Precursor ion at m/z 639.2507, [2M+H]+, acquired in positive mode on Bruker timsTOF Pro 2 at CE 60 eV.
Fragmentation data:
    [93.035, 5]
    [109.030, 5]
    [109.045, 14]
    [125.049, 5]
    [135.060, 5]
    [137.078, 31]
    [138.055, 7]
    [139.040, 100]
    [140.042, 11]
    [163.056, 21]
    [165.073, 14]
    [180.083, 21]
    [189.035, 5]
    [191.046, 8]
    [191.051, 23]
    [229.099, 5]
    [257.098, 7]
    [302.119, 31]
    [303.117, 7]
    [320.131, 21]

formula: C17H18FNO4
smiles: Fc1cccc(CC(C)C(=O)NCc2cc(C)c(C(=O)O)o2)c1
